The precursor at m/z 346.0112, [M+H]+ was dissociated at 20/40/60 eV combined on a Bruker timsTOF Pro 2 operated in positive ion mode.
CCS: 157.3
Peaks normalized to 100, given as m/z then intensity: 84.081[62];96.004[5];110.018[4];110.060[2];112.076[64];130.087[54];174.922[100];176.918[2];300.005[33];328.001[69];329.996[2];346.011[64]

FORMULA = C13H16BrNO3S
SMILES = O=C(O)C1CCCN(C(=O)CCc2cc(Br)cs2)C1
